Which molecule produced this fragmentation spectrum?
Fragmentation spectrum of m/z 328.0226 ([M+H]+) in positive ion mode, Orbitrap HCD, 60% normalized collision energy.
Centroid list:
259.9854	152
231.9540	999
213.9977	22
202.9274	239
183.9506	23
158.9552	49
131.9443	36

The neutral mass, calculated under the [M+H]+ assumption, is 328.0226 - 1.0073 = 327.0153 Da.
Allowing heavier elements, C11H14BrN5S fits at 0.0 ppm (RDBE 7).
Assign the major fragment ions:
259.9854 C8H11BrN3S+, loss of C3H4N2
231.9540 C6H7BrN3S+, loss of C5H8N2
202.9274 C5H4BrN2S+, loss of C6H11N3
158.9552 C4H4BrN2+, loss of C7H11N3S
With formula C11H14BrN5S, the structure that explains the spectrum is CSc1ncc(Br)c(NCCCn2ccnc2)n1.
